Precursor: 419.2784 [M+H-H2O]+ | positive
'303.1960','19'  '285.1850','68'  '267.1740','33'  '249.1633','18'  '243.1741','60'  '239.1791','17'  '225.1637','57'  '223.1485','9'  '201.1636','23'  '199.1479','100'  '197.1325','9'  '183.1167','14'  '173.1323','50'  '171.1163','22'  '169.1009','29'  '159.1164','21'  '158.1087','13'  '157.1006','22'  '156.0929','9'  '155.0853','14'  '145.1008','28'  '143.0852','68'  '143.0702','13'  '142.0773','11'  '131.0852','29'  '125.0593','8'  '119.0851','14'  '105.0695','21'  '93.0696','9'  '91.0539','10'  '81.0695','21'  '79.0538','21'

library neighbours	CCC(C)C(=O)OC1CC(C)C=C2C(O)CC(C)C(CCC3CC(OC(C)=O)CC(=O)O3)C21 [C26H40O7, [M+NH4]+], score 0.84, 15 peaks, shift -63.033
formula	C25H40O6
name	Simvastatin acid
smiles	CC1C=C2C=CC(C)C(CCC(O)CC(O)CC(=O)O)C2C(OC(=O)C(C)(C)CC)C1
instrument	Orbitrap ID-X
collision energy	merged NCE 15/20/60
